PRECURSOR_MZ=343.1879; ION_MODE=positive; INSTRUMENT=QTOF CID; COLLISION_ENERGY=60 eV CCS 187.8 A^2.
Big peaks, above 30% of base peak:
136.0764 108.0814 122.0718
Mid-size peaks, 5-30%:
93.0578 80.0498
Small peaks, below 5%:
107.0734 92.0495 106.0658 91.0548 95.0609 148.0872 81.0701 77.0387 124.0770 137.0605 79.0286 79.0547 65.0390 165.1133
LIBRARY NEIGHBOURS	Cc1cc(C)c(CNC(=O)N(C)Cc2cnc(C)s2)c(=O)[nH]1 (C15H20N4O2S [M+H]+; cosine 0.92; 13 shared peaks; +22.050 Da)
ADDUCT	[M+H]+
FORMULA	C17H22N6O2
SMILES	Cc1cc(C)c(CNC(=O)N2CCN(c3ncccn3)CC2)c(=O)[nH]1
